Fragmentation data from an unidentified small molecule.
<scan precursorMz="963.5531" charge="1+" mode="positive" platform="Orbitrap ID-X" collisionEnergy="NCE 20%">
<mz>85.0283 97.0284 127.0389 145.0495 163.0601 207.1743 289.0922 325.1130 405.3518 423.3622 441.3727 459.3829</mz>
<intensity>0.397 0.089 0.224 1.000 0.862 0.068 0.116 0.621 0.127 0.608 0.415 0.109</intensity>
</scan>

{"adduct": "[M+H]+", "formula": "C48H82O19", "groups": "alcohol, glycoside, steroid-type tetracycle", "smiles": "CC(CCC(OC1OC(COC2OC(CO)C(O)C(O)C2O)C(O)C(O)C1OC1OC(CO)C(O)C(O)C1O)C(C)(C)O)C1CCC2(C)C3CC=C4C(CCC(O)C4(C)C)C3(C)C(O)CC12C", "name": "Mogroside III A1"}
